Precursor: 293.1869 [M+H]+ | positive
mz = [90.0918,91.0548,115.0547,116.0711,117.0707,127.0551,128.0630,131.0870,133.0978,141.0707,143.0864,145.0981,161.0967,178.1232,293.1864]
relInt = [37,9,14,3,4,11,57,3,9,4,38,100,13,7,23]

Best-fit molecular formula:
C16H24N2O3
Which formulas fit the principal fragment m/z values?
161.0967 C11H13O+, 145.0981 C6H13N2O2+, 143.0864 C11H11+, 128.0630 C10H8+, 127.0551 C10H7+, 115.0547 C9H7+, 91.0548 C7H7+, 90.0918 C4H12NO+
SMILES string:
CCC(CO)NC(=O)NCC1CCOC1c1ccccc1
MS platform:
Bruker timsTOF Pro 2
CE:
stepped 20/40/60 eV
CCS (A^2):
170.7
